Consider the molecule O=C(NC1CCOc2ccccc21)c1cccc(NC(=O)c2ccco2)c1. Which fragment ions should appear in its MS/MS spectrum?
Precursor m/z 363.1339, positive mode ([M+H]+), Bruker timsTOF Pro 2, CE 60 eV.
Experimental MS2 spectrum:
<peaks>
186.0559 4
158.0609 5
133.0654 43
130.0657 5
115.0547 2
105.0704 100
103.0543 18
95.0130 20
91.0539 2
79.0545 15
77.0392 11
</peaks>
